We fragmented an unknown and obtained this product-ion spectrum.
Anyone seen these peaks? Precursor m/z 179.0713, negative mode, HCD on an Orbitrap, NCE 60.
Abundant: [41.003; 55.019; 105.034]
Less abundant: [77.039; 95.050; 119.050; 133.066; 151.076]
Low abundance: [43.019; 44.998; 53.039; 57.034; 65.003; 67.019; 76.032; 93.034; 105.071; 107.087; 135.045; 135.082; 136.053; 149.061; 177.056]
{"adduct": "[M-H]-", "formula": "C10H12O3", "smiles": "c1(C=O)c(CC)cc(O)c(C)c1O"}
